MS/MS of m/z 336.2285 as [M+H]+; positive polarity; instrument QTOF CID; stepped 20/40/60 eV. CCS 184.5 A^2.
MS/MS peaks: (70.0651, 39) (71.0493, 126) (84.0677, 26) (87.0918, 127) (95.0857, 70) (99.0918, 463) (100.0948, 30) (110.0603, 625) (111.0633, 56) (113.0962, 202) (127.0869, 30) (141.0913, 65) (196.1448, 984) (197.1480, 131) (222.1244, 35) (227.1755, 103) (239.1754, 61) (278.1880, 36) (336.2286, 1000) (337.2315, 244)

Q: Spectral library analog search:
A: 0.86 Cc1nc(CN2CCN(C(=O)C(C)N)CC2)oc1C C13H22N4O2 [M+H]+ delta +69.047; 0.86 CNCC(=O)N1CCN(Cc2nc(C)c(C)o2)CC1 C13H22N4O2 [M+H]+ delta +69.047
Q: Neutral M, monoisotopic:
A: 335.2209
Q: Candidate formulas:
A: C18H29N3O3 (+1.0 ppm), C11H29N9OS (-1.1 ppm), C16H31F2N3S (+1.6 ppm), C15H33N3O3S (-9.1 ppm), C13H27F2N7O (-9.8 ppm); 16 CHNOPSFCl formulas within 10 ppm
Q: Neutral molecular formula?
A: C18H29N3O3
Q: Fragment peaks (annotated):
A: 196.1448 C10H18N3O+; 110.0603 C6H8NO+; 99.0918 C5H11N2+
Q: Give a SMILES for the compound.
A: CCC1OCCCC1C(=O)N1CCN(Cc2nc(C)c(C)o2)CC1
